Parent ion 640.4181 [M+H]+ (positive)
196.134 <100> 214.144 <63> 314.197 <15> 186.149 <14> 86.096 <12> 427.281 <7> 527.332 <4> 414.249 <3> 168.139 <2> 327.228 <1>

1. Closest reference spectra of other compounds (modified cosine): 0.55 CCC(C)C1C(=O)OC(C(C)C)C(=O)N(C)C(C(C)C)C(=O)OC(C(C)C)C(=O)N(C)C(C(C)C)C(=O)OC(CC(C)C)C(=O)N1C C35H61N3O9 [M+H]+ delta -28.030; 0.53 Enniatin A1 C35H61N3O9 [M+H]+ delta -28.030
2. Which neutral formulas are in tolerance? C33H57N3O9 (+2.1 ppm), C28H55F2N7O7 (-3.6 ppm), C36H55FN5O2P (+4.8 ppm); 110 CHNOPSFCl formulas within 5 ppm
3. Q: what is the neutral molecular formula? C33H57N3O9
4. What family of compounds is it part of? Peptidomimetics / Depsipeptides
5. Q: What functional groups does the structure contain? lactone, lactam
6. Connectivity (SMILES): C1(=O)C(C(C)C)OC(=O)C(C(C)C)N(C)C(=O)C(C(C)C)OC(=O)C(C(C)C)N(C)C(=O)C(C(C)C)OC(=O)C(C(C)C)N1C
7. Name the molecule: Enniatin B
8. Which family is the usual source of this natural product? Nectriaceae
9. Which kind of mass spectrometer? Orbitrap ID-X
10. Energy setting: NCE 30%
